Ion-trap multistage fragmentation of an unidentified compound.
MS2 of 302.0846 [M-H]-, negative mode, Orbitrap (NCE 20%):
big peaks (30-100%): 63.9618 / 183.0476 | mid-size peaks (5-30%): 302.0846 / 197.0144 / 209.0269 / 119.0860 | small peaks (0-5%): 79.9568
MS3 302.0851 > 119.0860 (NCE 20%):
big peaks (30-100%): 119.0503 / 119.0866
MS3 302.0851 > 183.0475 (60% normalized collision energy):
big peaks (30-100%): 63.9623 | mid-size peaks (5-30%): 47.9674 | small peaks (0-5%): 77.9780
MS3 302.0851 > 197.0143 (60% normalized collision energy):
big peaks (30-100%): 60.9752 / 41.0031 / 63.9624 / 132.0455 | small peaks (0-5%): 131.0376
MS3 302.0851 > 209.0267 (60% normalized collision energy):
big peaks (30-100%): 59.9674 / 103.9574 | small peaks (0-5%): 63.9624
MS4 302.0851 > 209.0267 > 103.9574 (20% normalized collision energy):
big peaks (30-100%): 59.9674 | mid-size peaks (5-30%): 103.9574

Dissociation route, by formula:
C16H16NO3S- -(C7H5NO)-> C9H11O2S-
C16H16NO3S- -(C8H9)-> C8H7NO3S-
C16H16NO3S- -(C6H7N)-> C10H9O3S- -(C8H9)-> C2O3S-
1. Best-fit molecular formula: C16H17NO3S
2. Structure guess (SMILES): Cc1ccc(CS(=O)(=O)CC(=O)Nc2ccccc2)cc1
3. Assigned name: 2-[(4-methylbenzyl)sulfonyl]-N-phenylacetamide
